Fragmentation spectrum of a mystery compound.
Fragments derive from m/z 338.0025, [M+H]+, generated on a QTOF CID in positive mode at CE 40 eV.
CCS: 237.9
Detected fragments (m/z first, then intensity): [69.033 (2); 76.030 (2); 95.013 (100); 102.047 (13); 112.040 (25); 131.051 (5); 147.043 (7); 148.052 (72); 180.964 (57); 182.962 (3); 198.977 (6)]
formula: C14H12BrNO4
smiles: CC(NC(=O)c1ccco1)(C(=O)O)c1cccc(Br)c1
name: 2-(3-bromophenyl)-2-[(furan-2-yl)formamido]propanoic acid
